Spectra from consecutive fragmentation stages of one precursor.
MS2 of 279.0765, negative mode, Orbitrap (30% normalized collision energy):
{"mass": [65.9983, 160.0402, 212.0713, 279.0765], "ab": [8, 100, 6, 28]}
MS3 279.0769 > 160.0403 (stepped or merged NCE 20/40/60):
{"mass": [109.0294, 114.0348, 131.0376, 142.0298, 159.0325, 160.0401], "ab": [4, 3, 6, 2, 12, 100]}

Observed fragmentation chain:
C16H11N2O3- -(C7H5NO)-> C9H6NO2-
- Adduct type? [M-H]-
- Assigned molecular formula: C16H12N2O3
- What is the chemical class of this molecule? Hydroxycinnamic acids and derivatives
- Structure, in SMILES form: N#CC(=Cc1ccc(O)c(O)c1)C(=O)Nc1ccccc1
